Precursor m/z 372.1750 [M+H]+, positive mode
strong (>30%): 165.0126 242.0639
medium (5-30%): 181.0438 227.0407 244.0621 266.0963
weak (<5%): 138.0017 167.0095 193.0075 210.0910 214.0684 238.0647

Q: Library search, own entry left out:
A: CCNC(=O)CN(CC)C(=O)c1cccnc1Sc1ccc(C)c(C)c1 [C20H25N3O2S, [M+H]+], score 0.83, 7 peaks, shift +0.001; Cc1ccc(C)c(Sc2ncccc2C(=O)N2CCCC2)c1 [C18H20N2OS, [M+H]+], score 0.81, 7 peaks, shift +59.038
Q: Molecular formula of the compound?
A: C20H25N3O2S
Q: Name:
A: 2-(1-{2-[(2,4-dimethylphenyl)sulfanyl]pyridin-3-yl}-N-ethylformamido)-N-ethylacetamide
Q: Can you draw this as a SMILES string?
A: CCNC(=O)CN(CC)C(=O)c1cccnc1Sc1ccc(C)cc1C
Q: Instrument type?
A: Bruker timsTOF Pro 2
Q: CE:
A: 40 eV
Q: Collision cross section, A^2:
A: 192.3
